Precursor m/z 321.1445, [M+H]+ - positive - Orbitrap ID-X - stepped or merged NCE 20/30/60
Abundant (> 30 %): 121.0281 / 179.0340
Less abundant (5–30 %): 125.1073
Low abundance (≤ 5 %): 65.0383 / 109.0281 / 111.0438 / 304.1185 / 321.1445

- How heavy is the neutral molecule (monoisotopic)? 320.1372
- Formula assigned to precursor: C16H21N2O5+
- What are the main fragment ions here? 179.0340 C9H7O4+, 125.1073 C7H13N2+, 121.0281 C7H5O2+
- Which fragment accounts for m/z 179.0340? C9H7O4+
- Neutral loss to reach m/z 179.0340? C7H14N2O
- Which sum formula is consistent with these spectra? C16H20N2O5
- What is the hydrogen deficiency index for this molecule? 8
- Can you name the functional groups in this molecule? carboxylic acid; amide; benzene ring
- Structure, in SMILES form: NC(=O)C1CCCC(NC(=O)c2ccc(OCC(=O)O)cc2)C1
